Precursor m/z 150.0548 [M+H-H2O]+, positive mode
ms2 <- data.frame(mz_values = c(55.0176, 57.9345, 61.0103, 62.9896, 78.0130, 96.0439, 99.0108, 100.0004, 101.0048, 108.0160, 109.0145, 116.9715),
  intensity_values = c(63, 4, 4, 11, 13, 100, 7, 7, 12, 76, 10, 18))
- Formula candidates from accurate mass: C6H11F2NS (+0.4 ppm), C8H9NO3 (-0.9 ppm)
- Molecular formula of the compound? C8H9NO3
- Precursor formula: C8H8NO2+
- Inferred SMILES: c1(=O)ccccn1CCC(=O)O
- Which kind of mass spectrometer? Orbitrap ID-X
- Collision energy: NCE 30%
